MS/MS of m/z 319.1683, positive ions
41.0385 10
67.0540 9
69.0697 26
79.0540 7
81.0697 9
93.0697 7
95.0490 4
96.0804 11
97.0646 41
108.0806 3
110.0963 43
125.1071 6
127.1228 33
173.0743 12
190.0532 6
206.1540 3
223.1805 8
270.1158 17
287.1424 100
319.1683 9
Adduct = [M+H]+
Formula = C14H26N2O4S
Fragments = 287.1424 C13H23N2O3S+, 127.1228 C7H15N2+, 110.0963 C7H12N+, 97.0646 C6H9O+, 69.0697 C5H9+
Groups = methoxy; primary amine; sulfonamide; pyrrolidine
Smiles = COC1(CS(=O)(=O)N2CC3CCCC3(N)C2)CCOCC1
Instrument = Orbitrap ID-X, MSn scans merged into one pseudo-MS2
Collision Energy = NCE 20/30/40/60 merged
